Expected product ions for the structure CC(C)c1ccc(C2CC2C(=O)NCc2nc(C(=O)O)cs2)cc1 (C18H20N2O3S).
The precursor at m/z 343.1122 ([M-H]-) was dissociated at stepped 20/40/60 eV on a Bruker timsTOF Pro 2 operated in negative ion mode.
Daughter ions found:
strong (>30%): 299.1220 113.0172
medium (5-30%): 258.0955
weak (<5%): 111.0020
Collision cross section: 202.2
